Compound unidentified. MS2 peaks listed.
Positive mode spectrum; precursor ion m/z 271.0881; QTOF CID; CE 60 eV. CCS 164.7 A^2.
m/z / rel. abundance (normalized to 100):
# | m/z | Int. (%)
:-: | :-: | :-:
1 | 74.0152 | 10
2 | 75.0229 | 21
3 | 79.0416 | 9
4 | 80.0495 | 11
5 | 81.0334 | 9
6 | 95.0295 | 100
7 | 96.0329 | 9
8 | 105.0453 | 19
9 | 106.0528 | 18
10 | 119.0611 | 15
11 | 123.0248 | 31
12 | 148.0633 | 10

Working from [M+H]+: M = 271.0881 - 1.0073 = 270.0808 Da.
Mass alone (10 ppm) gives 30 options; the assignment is C15H11FN2O2, error +1.4 ppm, RDBE 11.
Identify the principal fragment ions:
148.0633 C8H8N2O+, loss of C7H4FO
123.0248 C7H4FO+, loss of C8H8N2O
106.0528 C6H6N2+, loss of C9H6FO2
95.0295 C6H4F+, loss of C9H8N2O2
75.0229 C6H3+, loss of C9H9FN2O2
74.0152 C6H2+, loss of C9H10FN2O2
Rough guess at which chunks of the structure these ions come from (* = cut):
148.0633 *Nc1ccc2nc(C)oc2c1
123.0248 *C(=O)c1ccc(F)cc1
95.0295 *c1ccc(F)cc1
75.0229 *c1ccc(*)cc1
With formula C15H11FN2O2, the structure that explains the spectrum is Cc1nc2ccc(NC(=O)c3ccc(F)cc3)cc2o1.
